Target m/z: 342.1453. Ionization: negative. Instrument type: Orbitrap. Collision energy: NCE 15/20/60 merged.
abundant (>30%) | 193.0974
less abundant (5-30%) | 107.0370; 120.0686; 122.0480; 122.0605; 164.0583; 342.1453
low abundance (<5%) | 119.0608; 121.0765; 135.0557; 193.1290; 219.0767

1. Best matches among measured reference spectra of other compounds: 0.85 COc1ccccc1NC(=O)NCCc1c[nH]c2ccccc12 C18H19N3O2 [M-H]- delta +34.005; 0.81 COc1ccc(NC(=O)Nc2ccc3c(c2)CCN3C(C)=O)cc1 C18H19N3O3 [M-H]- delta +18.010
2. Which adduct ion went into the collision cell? [M-H]-
3. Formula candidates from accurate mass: C15H25ClF3NO2 (0.0 ppm), C18H21N3O4 (-1.8 ppm), C11H21N9O2S (-3.8 ppm), C12H26ClN3O6 (+4.6 ppm); 24 CHNOPSFCl formulas within 5 ppm
4. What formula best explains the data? C18H21N3O4
5. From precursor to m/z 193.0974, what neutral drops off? C8H7NO2
6. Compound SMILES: CCOC(=O)c1cc(NC(=O)Nc2cccc(OC)c2)c(C)nc1C
